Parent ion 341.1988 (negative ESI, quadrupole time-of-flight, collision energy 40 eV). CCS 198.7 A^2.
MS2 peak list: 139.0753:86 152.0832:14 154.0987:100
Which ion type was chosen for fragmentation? [M-H]-. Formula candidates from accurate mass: C19H26N4O2 (+1.5 ppm), C18H31ClN2O2 (-3.9 ppm), C12H31FN6S2 (+7.3 ppm); 34 CHNOPSFCl formulas within 10 ppm. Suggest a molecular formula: C19H26N4O2. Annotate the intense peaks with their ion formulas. 154.0987 C7H12N3O-, 152.0832 C7H10N3O-. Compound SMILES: COCCc1cc(NC(=O)NCC2(C)Cc3ccccc3C2)n(C)n1.
